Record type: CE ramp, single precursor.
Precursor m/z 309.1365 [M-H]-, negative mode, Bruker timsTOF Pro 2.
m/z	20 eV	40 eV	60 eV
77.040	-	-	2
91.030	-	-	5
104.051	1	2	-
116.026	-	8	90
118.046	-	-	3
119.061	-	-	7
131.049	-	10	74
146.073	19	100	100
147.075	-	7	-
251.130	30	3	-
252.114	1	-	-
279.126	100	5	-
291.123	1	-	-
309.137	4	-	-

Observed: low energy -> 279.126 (C16H15N4O-) base peak; high energy -> 146.073 (C8H8N3-) base peak.
Fragments	279.126 C16H15N4O-, 251.130 C15H15N4-, 146.073 C8H8N3-, 131.049 C9H7O-
Formula	C17H18N4O2
Smiles	n1(C)ncc2c(C(=O)NC(CO)c3ccccc3)cc(C)nc21
